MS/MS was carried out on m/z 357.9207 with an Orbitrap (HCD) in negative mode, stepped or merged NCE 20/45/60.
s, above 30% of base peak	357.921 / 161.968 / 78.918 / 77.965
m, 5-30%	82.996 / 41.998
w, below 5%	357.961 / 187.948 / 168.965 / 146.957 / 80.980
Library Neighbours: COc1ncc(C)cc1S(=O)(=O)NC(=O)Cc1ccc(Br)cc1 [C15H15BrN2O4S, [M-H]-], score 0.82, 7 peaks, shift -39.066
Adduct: [M-H]-
Formula: C12H10BrNO3S2
Smiles: O=C(Cc1ccc(Br)cc1)NS(=O)(=O)c1cccs1
